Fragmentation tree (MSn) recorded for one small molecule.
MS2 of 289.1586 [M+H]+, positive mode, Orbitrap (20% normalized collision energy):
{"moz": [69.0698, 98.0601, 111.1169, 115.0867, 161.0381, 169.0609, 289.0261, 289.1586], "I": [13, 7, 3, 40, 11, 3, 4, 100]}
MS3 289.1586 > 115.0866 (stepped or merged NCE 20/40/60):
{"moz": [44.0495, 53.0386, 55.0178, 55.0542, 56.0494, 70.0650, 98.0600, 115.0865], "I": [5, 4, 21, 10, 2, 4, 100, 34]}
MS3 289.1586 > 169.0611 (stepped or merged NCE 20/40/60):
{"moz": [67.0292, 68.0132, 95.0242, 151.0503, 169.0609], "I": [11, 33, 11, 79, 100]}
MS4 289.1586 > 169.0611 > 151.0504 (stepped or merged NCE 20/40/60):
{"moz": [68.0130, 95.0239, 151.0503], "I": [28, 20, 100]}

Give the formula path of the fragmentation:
C13H25N2O3S+ -(C8H14O2S)-> C5H11N2O+
- Empirical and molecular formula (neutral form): C13H24N2O3S
- Resolved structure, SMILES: O=C1CC(CNS(=O)(=O)CCC2CCCCC2)CN1
